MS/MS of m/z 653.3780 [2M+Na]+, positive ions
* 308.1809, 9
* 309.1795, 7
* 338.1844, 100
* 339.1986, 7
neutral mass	315.1947
formula	C18H25N3O2
fragments	338.1844 C18H25N3NaO2+
instrument	Bruker timsTOF Pro 2
collision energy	60 eV
ccs	255.8
